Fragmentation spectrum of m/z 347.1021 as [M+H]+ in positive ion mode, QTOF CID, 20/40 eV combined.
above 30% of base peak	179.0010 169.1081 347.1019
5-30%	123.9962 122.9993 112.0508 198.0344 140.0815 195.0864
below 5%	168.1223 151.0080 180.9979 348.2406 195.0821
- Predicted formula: C15H15ClN6O2
- SMILES: O=C(c1n[nH]c2ccc(Cl)cc12)N1CCCC(c2nc(=O)[nH][nH]2)C1
